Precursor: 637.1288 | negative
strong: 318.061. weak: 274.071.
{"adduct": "[2M-H]-", "formula": "C16H14FNO3S", "fragments": "318.061 C16H13FNO3S-", "smiles": "O=C(O)C1CCCN1C(=O)c1ccc(-c2cccc(F)c2)s1", "instrument": "Bruker timsTOF Pro 2", "collision_energy": "20 eV", "ccs": "236.5"}
